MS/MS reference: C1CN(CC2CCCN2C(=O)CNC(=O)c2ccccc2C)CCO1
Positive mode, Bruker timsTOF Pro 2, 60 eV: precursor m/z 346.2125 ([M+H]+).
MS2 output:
Abundant (above 30% of base peak):
119.0495 [C8H7O+], 91.0544 [C7H7+]
Less abundant (5-30%):
112.0761 [C6H10NO+], 84.0805 [C5H10N+]
Low abundance (below 5%):
140.0949 [C7H12N2O+], 65.0381 [C5H5+]
